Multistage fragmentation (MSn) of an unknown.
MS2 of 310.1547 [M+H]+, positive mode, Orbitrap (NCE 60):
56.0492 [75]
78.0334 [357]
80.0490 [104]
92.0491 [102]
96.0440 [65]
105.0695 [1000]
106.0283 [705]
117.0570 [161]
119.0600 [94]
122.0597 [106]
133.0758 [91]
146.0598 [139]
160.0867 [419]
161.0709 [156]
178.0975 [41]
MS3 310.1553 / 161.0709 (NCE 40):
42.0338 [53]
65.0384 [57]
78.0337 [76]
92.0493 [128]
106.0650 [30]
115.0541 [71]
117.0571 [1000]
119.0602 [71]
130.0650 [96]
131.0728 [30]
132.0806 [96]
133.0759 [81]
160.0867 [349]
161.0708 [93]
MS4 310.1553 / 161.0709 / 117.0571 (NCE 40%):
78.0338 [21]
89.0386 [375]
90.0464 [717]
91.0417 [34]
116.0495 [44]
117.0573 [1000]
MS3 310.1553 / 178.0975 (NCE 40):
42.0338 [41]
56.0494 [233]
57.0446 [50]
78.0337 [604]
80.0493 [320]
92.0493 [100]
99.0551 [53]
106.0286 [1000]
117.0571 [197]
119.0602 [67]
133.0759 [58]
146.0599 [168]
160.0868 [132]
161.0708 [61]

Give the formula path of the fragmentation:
C18H20N3O2+, minus C9H11NO gives C9H9N2O+, minus CH2NO gives C8H7N+
C18H20N3O2+, minus C9H8O gives C9H12N3O+
FORMULA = C18H19N3O2
SMILES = CC1=NN(C(=O)Cc2ccc(C)cc2)C(O)(c2cccnc2)C1
